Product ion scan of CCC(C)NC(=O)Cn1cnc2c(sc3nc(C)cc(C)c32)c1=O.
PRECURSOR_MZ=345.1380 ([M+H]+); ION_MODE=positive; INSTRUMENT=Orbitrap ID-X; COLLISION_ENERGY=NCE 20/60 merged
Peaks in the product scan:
mass/charge | 232.055 | 345.138 | 216.060 | 244.055 | 272.050 | 289.077 | 245.063 | 118.065 | 217.043 | 246.033 | 189.049
abundance | 100 | 86 | 19 | 15 | 10 | 7 | 5 | 4 | 4 | 3 | 3
label | C11H10N3OS+ | C17H21N4O2S+ | C11H10N3S+ | C12H10N3OS+ | C13H10N3O2S+ | C13H13N4O2S+ | - | - | - | - | -
